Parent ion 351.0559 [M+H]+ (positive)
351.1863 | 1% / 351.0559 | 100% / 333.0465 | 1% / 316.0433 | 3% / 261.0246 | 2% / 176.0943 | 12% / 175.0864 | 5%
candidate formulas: C12H5F3N8O2 (-0.4 ppm), C14H17ClF2N2S2 (-1.0 ppm), C10H16ClN6O2PS (+1.3 ppm), C16H15ClN2O3S (-1.6 ppm); 67 CHNOPSFCl formulas within 5 ppm
formula: C16H15ClN2O3S
smiles: O=C1CCCN1c1cccc(NS(=O)(=O)c2cccc(Cl)c2)c1
instrument: Orbitrap ID-X
collision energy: 20% (normalized)
